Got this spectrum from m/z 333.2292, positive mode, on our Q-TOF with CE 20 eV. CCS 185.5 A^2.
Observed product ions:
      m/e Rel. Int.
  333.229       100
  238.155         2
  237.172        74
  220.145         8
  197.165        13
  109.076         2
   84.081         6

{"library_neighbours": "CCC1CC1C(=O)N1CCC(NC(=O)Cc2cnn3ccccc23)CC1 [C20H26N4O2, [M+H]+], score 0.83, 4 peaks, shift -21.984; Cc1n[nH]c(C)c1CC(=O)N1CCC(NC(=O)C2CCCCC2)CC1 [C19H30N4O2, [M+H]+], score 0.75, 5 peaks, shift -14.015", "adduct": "[M+H]+", "formula": "C18H28N4O2", "precursor_ion": "C18H29N4O2+", "fragments": "237.172 C12H21N4O+, 220.145 C12H18N3O+, 197.165 C11H21N2O+", "diagnostic_ions": "84.081 = tetrahydropyridinium (piperidine type)", "smiles": "Cc1n[nH]c(C)c1CC(=O)N1CCCC(NC(=O)C2CCCC2)C1"}
